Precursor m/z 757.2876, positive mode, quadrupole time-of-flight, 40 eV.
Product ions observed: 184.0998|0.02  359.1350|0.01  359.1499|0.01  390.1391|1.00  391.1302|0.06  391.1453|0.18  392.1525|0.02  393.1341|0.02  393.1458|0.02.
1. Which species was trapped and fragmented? [2M+Na]+
2. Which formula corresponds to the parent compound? C18H20F3N3O2
